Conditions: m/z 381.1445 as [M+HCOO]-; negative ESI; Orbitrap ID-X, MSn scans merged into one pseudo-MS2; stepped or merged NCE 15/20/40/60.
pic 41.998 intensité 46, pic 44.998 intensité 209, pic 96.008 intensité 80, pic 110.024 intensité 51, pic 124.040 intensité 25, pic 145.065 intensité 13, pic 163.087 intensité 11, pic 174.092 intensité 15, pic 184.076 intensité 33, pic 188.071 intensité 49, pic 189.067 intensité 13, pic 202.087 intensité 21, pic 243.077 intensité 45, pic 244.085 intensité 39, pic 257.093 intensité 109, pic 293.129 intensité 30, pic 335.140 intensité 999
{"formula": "C20H20N2O3", "neutral_losses": "CH2O2 (formic acid from the adduct) to 335.140", "diagnostic_ions": "41.998 = cyanate", "smiles": "Cc1cccc(NC(=O)CN2C(=O)C3C4C=CC(C5CC45)C3C2=O)c1"}
